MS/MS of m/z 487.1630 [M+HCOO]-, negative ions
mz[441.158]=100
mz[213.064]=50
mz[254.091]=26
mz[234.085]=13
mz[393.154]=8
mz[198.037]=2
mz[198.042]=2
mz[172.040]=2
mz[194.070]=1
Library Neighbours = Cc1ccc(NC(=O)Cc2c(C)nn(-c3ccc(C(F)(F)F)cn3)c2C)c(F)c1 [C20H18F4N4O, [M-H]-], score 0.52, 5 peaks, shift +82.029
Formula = C20H25F3N4O2S
Smiles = CSC1(CNC(=O)Cc2c(C)nn(-c3ccc(C(F)(F)F)cn3)c2C)CCOCC1
Instrument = Bruker timsTOF Pro 2
Collision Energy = 20/40/60 eV combined
Ccs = 216.1
